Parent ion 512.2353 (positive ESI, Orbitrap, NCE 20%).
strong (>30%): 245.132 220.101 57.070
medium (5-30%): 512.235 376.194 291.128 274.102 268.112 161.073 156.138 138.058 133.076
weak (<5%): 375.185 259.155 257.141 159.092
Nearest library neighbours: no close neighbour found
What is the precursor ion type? [M+H]+
Neutral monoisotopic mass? 511.2287
Candidate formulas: C20H41ClF3N3O2S2 (-0.1 ppm), C23H37N5O4S2 (-1.3 ppm), C25H38ClN3O4S (+1.7 ppm); 136 CHNOPSFCl formulas within 5 ppm
Molecular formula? C23H37N5O4S2
What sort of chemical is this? Benzenoids > Benzene and substituted derivatives
SMILES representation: CCNCCS(=O)(=O)NCC1(c2ccccc2)SC(NC(=O)C(C)(C)C)=NN1C(=O)C(C)(C)C
Name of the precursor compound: Litronesib
